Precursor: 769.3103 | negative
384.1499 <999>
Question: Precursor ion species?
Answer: [2M-H]-
Question: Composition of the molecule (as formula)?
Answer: C19H23N5O2S
Question: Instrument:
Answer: Bruker timsTOF Pro 2
Question: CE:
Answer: 20 eV
Question: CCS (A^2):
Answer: 273.4
